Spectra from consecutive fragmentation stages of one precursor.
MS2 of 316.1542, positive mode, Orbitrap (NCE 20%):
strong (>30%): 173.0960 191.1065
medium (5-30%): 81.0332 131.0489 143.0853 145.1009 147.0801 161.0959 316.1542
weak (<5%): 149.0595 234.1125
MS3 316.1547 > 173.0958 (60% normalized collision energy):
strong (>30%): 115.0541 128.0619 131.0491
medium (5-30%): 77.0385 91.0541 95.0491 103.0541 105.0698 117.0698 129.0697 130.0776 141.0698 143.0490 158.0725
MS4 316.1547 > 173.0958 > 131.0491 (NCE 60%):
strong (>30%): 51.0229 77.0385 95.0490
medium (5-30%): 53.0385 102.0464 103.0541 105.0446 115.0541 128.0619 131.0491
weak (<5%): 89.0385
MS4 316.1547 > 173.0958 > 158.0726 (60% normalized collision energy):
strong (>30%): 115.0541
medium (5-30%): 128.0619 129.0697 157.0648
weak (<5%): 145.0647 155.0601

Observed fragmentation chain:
C18H22NO4+ -(C6H9NO3)-> C12H13O+ -(C3H6)-> C9H7O+
C18H22NO4+ -(C6H9NO3)-> C12H13O+ -(CH3)-> C11H10O+
Which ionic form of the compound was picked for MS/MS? [M+H]+
Molecular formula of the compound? C18H21NO4
Tentative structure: COc1ccccc1C1(C(=O)NCc2ccco2)CCOCC1
